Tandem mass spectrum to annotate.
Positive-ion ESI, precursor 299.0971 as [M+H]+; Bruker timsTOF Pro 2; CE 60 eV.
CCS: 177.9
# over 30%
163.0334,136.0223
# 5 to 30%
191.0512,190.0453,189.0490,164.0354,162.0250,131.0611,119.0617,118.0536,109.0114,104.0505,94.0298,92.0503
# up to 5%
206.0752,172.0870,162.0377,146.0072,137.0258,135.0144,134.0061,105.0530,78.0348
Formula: C15H14N4OS
Smiles: c1ccc(-c2csc(C(C)NC(=O)c3ccc[nH]3)n2)cn1
